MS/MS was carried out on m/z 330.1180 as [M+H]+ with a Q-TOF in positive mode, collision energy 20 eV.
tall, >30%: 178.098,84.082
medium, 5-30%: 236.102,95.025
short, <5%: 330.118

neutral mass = 329.1100
precursor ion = C13H15F3N5O2+
fragments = 236.102 C9H13F3N3O+, 84.082 C5H10N+
formula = C13H14F3N5O2
smiles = O=C(c1cn[nH]c1)N1CCCCC1c1nnc(CC(F)(F)F)o1
name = 1-(1H-pyrazole-4-carbonyl)-2-[5-(2,2,2-trifluoroethyl)-1,3,4-oxadiazol-2-yl]piperidine
